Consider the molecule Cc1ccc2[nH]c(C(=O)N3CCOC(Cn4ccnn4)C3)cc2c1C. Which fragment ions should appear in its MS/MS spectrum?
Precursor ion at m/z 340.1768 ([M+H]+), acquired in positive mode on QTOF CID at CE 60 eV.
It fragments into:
91.0553 5
115.0551 7 C9H7+
117.0705 100
144.0817 36 C10H10N+
172.0764 26 C11H10NO+
